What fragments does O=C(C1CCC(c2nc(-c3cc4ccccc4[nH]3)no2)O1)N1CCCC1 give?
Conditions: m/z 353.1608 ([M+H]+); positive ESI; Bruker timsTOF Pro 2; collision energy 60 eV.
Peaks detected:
98.061:100 140.107:68 124.076:25 70.066:18 72.082:10 84.082:9 69.035:8 168.102:7 71.050:5 97.030:4 96.082:4 97.089:3 110.096:2 86.061:2
